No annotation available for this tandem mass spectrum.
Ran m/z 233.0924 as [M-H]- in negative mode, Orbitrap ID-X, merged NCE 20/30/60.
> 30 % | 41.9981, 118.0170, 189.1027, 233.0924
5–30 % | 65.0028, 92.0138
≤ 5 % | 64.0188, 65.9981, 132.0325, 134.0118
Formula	C12H14N2O3
Smiles	c1(CC(C)(C)C)noc2ncc(C(=O)O)cc12
